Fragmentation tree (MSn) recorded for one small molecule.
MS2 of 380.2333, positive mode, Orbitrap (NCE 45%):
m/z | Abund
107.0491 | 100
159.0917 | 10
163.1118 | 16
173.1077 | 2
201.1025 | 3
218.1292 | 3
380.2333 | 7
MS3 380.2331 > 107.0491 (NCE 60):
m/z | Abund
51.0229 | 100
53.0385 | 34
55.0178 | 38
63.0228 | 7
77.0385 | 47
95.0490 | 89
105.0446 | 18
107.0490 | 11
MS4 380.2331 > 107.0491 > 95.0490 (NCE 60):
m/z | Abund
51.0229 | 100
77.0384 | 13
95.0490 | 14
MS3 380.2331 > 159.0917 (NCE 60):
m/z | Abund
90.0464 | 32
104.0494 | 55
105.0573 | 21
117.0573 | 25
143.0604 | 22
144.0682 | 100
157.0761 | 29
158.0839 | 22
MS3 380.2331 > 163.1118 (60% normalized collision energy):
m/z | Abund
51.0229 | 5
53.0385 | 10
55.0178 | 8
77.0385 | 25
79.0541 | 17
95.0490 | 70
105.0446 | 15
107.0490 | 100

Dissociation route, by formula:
C23H30N3O2+ -(C16H23N3O)-> C7H7O+ -(C)-> C6H7O+
C23H30N3O2+ -(C13H19NO2)-> C10H11N2+
C23H30N3O2+ -(C12H15N3O)-> C11H15O+
Q: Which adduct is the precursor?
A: [M+H]+
Q: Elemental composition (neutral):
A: C23H29N3O2
Q: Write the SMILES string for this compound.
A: CCCCOc1ccc(CNC(=O)CCc2ccc3nc(CC)[nH]c3c2)cc1
Q: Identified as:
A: N-[(4-BUTOXYPHENYL)METHYL]-3-(2-ETHYL-1H-1,3-BENZODIAZOL-5-YL)PROPANAMIDE
